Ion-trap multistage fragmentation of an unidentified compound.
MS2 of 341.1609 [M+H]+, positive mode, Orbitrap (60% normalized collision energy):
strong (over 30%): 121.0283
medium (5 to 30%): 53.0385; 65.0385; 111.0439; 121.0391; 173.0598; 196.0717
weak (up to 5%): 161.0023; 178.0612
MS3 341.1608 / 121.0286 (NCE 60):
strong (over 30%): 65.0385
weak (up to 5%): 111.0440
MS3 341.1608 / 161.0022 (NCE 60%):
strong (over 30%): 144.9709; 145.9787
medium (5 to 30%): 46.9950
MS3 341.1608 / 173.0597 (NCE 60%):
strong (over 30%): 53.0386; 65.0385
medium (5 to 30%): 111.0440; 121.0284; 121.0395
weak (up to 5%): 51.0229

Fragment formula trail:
C18H21N4O3+, minus C11H16N4O gives C7H5O2+
C18H21N4O3+, minus C7H12N4O gives C11H9O2+
Q: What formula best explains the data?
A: C18H20N4O3
Q: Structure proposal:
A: C#CCCOc1ccc(C(=O)Nc2c(C(N)=O)n[nH]c2C(C)C)cc1
